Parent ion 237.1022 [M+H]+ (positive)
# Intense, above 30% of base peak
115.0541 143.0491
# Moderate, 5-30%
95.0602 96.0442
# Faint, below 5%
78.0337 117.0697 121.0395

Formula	C15H12N2O
Fragments	143.0491 C10H7O+, 121.0395 C6H5N2O+, 115.0541 C9H7+, 95.0602 C5H7N2+
Smiles	O=C1N=C2C=CC=CN2C12Cc1ccccc1C2
Instrument	Orbitrap ID-X
Collision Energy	NCE 60
